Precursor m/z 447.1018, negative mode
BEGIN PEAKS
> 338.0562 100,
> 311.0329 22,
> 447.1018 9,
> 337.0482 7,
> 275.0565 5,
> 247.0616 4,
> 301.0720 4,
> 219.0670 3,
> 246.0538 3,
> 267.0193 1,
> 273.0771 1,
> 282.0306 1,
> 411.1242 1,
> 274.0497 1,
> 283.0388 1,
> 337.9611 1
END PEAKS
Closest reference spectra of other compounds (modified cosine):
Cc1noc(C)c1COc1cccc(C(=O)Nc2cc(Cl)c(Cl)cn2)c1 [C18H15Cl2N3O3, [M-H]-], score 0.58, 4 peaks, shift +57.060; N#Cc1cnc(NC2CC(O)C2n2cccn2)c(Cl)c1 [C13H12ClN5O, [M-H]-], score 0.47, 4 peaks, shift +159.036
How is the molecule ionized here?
[M-H]-
Exact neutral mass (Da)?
448.1102
Candidate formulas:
C24H18ClFN4O2 (-2.6 ppm), C10H25F4N6O3PS2 (-2.8 ppm), C11H25ClF4N6O2S2 (-3.2 ppm); 167 CHNOPSFCl formulas within 5 ppm
Chemical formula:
C24H18ClFN4O2
Major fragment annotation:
338.0562 C17H11ClN4O2-, 337.0482 C17H10ClN4O2-, 311.0329 C15H8ClN4O2-, 275.0565 C15H7N4O2-, 247.0616 C14H7N4O-
Suggested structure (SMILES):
c1cc(Nc2ncnc3ccc(NC(=O)C=C)cc23)cc(Cl)c1OCc1cccc(F)c1
Compound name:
Allitinib
MS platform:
Orbitrap ID-X, MSn scans merged into one pseudo-MS2
Which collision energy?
NCE 15/20/40/60 merged
